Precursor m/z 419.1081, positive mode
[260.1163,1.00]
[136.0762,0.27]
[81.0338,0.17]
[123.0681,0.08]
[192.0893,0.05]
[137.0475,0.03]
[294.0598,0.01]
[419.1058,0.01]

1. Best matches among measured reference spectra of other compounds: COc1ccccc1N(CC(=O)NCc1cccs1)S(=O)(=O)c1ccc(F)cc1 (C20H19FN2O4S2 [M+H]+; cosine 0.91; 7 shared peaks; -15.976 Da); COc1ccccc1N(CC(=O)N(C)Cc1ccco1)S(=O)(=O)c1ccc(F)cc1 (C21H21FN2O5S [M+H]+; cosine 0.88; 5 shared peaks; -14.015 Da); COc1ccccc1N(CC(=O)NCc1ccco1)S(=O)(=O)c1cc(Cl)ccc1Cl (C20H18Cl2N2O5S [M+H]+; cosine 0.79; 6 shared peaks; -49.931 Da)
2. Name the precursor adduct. [M+H]+
3. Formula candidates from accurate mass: C20H25ClF2OS2 (+1.2 ppm), C16H26F3O3PS2 (-1.2 ppm), C20H19FN2O5S (+2.3 ppm); 254 CHNOPSFCl formulas within 10 ppm
4. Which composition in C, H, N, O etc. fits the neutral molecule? C20H19FN2O5S
5. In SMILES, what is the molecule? c1ccc(N(CC(=O)NCc2ccco2)S(=O)(=O)c2ccc(F)cc2)c(OC)c1
6. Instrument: Bruker timsTOF Pro 2
7. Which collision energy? 20 eV
8. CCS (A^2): 192.2
